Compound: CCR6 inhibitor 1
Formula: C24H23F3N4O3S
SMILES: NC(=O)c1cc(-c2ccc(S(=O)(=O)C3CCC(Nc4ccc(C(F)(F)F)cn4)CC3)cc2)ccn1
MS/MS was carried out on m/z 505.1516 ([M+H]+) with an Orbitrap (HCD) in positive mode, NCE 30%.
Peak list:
  263.0484 100.0
  81.0694 32.9
  163.0473 32.4
  243.1103 27.7
  343.1118 4.8
  465.1403 3.5
  143.0410 3.2
